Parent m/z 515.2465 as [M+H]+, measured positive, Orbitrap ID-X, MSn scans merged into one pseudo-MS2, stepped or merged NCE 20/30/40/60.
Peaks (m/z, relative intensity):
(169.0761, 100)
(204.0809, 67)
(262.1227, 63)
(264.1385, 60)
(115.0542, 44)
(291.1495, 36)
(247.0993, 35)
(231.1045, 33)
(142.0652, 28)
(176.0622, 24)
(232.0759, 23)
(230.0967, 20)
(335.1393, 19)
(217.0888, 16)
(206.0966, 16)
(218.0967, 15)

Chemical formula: C30H31FN4O3
In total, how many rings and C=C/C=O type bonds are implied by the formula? 17
Functional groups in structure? carboxylic acid; methoxy; secondary amine; tertiary amine; aniline nitrogen; benzene ring; indole
Candidate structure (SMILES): COc1ccc(C2NC(C(=O)O)Cc3c2[nH]c2ccccc32)cc1CN1CCN(c2ccccc2F)CC1
Name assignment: trans-Ned 19
